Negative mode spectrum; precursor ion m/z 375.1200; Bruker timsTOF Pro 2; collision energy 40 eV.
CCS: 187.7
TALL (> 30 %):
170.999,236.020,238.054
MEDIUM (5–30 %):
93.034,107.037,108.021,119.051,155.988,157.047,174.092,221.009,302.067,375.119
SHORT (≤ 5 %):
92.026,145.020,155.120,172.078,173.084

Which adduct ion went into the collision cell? [M-H]-. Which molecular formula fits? C16H22F2N2O4S. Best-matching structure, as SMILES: C1CCCC1(NS(=O)(=O)c1ccc(OCC(F)F)cc1)C(=O)NCC.
